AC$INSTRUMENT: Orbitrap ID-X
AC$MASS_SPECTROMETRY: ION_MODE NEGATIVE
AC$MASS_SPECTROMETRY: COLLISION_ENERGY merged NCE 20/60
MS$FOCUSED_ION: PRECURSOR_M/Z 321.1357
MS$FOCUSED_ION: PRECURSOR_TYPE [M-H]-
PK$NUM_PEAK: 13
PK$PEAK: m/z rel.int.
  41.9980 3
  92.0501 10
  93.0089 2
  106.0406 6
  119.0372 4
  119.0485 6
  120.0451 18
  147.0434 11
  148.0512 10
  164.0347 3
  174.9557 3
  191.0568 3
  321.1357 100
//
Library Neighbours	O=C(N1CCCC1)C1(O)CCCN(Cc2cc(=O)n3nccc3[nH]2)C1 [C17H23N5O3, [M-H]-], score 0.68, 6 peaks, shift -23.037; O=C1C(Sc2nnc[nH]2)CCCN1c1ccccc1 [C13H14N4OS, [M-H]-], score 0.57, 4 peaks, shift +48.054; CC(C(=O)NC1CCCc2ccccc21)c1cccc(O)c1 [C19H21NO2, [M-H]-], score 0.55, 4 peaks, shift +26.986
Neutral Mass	322.1430
Formula	C18H18N4O2
Diagnostic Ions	41.9980 = cyanate
Groups	amide, benzene ring, pyrrolidine, pyrazole, pyrimidine
Smiles	Cc1cc2[nH]c(=O)c(C(=O)N3CCC(c4ccccc4)C3)cn2n1
